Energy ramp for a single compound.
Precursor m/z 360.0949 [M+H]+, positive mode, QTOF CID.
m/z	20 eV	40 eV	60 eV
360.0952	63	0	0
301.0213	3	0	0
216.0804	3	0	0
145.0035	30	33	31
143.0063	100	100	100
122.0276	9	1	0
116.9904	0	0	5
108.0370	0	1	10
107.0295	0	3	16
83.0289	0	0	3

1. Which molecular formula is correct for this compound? C15H19ClFN3O2S
2. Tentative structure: CCN(C)S(=O)(=O)c1c(C)nn(Cc2ccc(Cl)cc2F)c1C
